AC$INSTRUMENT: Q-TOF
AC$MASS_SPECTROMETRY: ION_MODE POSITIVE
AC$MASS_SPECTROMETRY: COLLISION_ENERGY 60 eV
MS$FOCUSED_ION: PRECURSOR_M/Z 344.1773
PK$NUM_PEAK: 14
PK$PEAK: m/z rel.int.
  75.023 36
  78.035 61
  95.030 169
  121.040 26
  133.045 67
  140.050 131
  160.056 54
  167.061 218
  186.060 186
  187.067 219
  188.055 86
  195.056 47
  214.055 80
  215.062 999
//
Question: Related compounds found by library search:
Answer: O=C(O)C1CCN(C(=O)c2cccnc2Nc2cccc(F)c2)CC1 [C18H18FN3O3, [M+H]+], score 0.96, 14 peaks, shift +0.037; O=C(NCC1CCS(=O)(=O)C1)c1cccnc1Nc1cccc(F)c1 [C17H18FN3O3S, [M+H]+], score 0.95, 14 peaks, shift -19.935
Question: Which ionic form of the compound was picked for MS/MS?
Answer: [M+H]+
Question: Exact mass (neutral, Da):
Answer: 343.1696
Question: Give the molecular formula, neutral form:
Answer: C19H22FN3O2
Question: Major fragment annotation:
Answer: 215.062 C12H8FN2O+, 214.055 C12H7FN2O+, 187.067 C11H8FN2+, 186.060 C11H7FN2+, 95.030 C6H4F+, 75.023 C6H3+
Question: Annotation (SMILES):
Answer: N(c1cccc(F)c1)c1ncccc1C(=O)N1CC(C)OC(C)(C)C1
